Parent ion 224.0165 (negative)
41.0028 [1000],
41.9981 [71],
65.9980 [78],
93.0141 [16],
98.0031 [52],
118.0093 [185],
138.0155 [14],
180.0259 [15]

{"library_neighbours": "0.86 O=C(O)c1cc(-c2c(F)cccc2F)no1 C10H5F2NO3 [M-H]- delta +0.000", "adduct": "[M-H]-", "formula": "C10H5F2NO3", "smiles": "O=C(O)c1cc(-c2cc(F)ccc2F)no1", "instrument": "Orbitrap ID-X", "collision_energy": "60% (normalized)"}
